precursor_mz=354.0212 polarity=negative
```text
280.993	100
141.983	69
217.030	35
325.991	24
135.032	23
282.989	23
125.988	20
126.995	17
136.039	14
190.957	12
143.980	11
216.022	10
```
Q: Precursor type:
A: [M-H]-
Q: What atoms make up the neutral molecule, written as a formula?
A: C15H14ClNO5S
Q: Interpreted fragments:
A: 325.991 C13H9ClNO5S-, 190.957 C6H4ClO3S-, 136.039 C7H6NO2-, 135.032 C7H5NO2-, 126.995 C6H4ClO-
Q: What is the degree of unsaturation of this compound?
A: 9
Q: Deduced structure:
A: CCOc1ccc(Cl)cc1S(=O)(=O)Nc1ccc(C(=O)O)cc1
Q: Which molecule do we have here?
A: 4-(5-chloro-2-ethoxybenzenesulfonamido)benzoic acid
Q: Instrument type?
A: Bruker timsTOF Pro 2
Q: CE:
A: 40 eV
Q: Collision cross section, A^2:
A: 175.9
